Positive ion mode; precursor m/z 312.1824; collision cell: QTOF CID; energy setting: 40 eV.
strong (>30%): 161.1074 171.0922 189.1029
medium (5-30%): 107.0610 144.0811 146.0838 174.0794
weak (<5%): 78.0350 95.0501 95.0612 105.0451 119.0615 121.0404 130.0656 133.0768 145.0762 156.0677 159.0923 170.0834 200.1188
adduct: [M+H]+
neutral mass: 311.1746
precursor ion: C17H22N5O+
fragments: 189.1029 C11H13N2O+, 171.0922 C11H11N2+, 161.1074 C10H13N2+, 146.0838 C9H10N2+, 144.0811 C10H10N+, 107.0610 C6H7N2+, 95.0612 C5H7N2+, 78.0350 C5H4N+
formula: C17H21N5O
rdbe: 10
groups: amide; aniline nitrogen; pyridine; pyrrolidine
smiles: CC1CN(c2ccccn2)CC1C(=O)NCCc1cnccn1
name: (3S,4S)-4-methyl-N-[2-(pyrazin-2-yl)ethyl]-1-(pyridin-2-yl)pyrrolidine-3-carboxamide
